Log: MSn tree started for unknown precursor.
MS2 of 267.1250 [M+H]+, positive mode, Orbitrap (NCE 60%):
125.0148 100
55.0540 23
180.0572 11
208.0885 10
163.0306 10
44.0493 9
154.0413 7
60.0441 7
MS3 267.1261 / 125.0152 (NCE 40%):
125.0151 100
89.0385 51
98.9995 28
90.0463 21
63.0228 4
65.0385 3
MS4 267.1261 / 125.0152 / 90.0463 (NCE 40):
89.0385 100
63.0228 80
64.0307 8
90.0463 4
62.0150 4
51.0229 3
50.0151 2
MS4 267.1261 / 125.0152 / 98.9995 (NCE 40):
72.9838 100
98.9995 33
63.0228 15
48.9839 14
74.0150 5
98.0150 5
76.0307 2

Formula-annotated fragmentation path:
C14H20ClN2O+, minus C7H14N2O gives C7H6Cl+, minus Cl gives C7H6+
C14H20ClN2O+, minus C7H14N2O gives C7H6Cl+, minus C2H2 gives C5H4Cl+
- Elemental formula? C14H19ClN2O
- What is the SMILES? CC(=O)NC1CCNC(Cc2ccc(Cl)cc2)C1
